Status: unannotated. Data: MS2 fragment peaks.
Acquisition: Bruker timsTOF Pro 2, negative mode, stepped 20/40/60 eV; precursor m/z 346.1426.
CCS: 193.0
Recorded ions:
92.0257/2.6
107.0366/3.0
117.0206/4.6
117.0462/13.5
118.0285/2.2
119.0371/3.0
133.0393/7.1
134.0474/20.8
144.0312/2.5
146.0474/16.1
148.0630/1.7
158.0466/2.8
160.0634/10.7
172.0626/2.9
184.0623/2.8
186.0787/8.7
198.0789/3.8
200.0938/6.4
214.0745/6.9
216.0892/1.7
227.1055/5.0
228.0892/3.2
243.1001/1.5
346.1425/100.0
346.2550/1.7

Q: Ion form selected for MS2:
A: [M-H]-
Q: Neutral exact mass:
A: 347.1495
Q: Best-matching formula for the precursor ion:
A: C18H16N7O-
Q: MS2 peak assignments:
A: 186.0787 C9H8N5-, 160.0634 C7H6N5-, 146.0474 C6H4N5-, 134.0474 C5H4N5-, 117.0462 C7H5N2-
Q: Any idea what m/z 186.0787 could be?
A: C9H8N5-
Q: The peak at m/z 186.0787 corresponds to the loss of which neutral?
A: C9H8N2O
Q: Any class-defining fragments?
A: 134.0474 = deprotonated adenine
Q: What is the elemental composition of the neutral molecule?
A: C18H17N7O
Q: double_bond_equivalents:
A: 14
Q: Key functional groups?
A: aniline nitrogen; benzene ring; piperidine; imidazole; pyrimidine
Q: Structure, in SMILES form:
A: c1ccc(-c2noc(C3CCN(c4ncnc5nc[nH]c45)CC3)n2)cc1
